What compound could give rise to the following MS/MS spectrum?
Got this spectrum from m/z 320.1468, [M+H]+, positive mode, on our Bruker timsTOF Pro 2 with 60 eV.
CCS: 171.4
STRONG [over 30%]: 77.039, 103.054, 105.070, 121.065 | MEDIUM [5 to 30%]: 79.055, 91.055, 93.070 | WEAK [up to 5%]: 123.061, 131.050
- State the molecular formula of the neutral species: C18H19F2NO2
- Known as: N-{1-[3-(difluoromethoxy)phenyl]ethyl}-2-(2-methylphenyl)acetamide
- What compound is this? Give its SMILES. Cc1ccccc1CC(=O)NC(C)c1cccc(OC(F)F)c1
